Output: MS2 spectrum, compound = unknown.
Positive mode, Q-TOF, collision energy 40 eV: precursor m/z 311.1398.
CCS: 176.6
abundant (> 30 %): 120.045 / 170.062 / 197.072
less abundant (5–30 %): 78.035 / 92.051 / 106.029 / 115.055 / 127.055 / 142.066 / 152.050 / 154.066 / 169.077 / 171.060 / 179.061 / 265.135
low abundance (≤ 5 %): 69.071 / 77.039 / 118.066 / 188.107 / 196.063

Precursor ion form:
[M+H]+
What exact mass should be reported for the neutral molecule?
310.1317
What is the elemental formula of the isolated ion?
C18H19N2O3+
Determine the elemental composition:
C18H18N2O3
Molecular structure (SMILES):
O=C(O)c1cc(C(=O)N(CC2CCC2)c2ccccc2)ccn1
